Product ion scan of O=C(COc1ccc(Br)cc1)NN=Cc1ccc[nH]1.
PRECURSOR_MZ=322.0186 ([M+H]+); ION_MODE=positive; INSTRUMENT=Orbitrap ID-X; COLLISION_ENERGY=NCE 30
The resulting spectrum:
major: 93.0447 [C5H5N2+], 120.0444 [C7H6NO+], 122.0713 [C6H8N3+]. moderate: 60.0444 [C2H6NO+], 67.0416 [C4H5N+], 68.0494 [C4H6N+], 92.0369 [C5H4N2+], 93.0572, 95.0603 [C5H7N2+], 107.0604, 109.0635 [C5H7N3+], 110.0713 [C5H8N3+], 150.0662 [C7H8N3O+], 151.0740 [C7H9N3O+], 171.9888, 184.9599 [C7H6BrO+], 322.0186 [C13H13BrN3O2+]. minor: 80.0494, 105.0447, 209.9551 [C8H5BrNO+].
